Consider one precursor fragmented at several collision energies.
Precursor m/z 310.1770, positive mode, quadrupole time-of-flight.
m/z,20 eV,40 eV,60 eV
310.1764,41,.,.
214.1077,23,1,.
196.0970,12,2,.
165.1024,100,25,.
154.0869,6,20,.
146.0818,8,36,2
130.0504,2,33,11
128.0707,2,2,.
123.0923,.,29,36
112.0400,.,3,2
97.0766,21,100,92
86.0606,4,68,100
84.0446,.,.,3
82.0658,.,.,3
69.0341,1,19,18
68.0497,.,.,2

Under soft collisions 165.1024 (C9H13N2O+) leads; under hard collisions 86.0606 (C4H8NO+) leads.
{"adduct": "[M+H]+", "formula": "C15H23N3O4", "smiles": "Cc1cc(C)n(C(C)CC(=O)N2CCOCC2CC(=O)O)n1"}
